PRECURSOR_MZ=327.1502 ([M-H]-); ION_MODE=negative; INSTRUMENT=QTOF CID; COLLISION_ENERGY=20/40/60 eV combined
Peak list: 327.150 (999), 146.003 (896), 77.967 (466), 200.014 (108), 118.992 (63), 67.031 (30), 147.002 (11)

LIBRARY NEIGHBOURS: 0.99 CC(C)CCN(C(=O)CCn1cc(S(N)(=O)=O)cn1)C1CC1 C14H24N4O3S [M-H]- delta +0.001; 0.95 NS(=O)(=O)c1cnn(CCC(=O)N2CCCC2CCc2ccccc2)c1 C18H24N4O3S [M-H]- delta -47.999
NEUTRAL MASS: 328.1569
FORMULA: C14H24N4O3S
SMILES: C(Cn1cc(S(N)(=O)=O)cn1)C(=O)N(C)C1CCCCCC1
